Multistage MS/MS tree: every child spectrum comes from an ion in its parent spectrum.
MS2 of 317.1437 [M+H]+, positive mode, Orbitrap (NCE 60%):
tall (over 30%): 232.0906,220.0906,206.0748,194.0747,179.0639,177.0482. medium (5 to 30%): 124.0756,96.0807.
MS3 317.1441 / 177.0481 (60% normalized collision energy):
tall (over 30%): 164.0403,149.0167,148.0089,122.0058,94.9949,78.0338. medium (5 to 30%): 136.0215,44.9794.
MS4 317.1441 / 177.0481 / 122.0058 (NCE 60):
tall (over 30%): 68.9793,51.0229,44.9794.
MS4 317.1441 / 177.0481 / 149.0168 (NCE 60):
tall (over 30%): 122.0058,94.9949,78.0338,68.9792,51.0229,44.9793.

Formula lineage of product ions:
C16H21N4OS+, minus C7H12N2O gives C9H9N2S+, minus C3H5N gives C6H4NS+
C16H21N4OS+, minus C7H12N2O gives C9H9N2S+, minus C2H4 gives C7H5N2S+
Formula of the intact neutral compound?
C16H20N4OS
Propose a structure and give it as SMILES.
n1c(CC)nc2c(C)csc2c1N1CCN2C(=O)CCC2C1
Proper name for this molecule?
2-{2-ethyl-7-methylthieno[3,2-d]pyrimidin-4-yl}-octahydropyrrolo[1,2-a]pyrazin-6-one
